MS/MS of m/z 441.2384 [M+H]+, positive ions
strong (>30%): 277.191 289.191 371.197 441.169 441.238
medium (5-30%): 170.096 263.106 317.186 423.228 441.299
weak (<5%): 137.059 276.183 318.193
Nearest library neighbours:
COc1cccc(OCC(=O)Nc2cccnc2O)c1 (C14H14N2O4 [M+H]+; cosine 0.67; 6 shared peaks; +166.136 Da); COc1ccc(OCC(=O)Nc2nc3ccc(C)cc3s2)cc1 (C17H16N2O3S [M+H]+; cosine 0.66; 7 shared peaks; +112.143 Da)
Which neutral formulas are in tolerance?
C25H32N2O5 (0.0 ppm), C17H36N4O7S (+1.5 ppm), C18H38ClN4O4P (-1.8 ppm), C21H39F2O3PS (-3.3 ppm), C28H31F3O (-3.6 ppm); 51 CHNOPSFCl formulas within 5 ppm
Which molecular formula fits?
C25H32N2O5
Fragment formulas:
371.197 C21H27N2O4+, 289.191 C17H25N2O2+, 277.191 C16H25N2O2+
Sum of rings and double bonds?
11
Can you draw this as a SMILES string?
C1Oc2ccc(NC(=O)COc3cccc(OC)c3)cc2N(CCC(C)C)C(=O)C1(C)C
Which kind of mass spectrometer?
Orbitrap ID-X
Collision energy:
NCE 20
